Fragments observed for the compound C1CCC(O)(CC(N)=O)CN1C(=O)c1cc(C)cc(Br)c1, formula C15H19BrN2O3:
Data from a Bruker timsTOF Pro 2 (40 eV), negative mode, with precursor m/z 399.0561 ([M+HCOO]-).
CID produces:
78.918 [709]
214.087 [274]
294.014 [1000]
295.013 [64]
